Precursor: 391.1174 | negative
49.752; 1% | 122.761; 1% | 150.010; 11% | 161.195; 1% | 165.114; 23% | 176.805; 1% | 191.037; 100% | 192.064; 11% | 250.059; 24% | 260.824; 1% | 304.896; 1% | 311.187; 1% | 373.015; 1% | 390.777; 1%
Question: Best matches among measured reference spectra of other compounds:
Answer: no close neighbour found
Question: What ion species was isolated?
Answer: [M+HCOO]-
Question: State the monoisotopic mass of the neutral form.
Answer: 346.1197
Question: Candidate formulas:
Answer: C15H15FN6O3 (+0.7 ppm), C17H19ClN4O2 (-1.3 ppm), C10H18N8O4S (+5.9 ppm), C10H21F2N4O5P (-7.4 ppm), C10H22N2O11 (-9.1 ppm); 87 CHNOPSFCl formulas within 10 ppm
Question: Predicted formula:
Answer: C17H19ClN4O2
Question: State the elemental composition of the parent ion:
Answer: C18H20ClN4O4-
Question: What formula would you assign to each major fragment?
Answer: 191.037 C10H8ClN2-
Question: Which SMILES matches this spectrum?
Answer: Cc1nn(-c2ccc(Cl)cc2)cc1C(=O)N(C)C1CC(C(N)=O)C1
Question: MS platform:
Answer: Bruker timsTOF Pro 2
Question: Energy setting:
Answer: 40 eV
Question: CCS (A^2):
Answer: 192.7
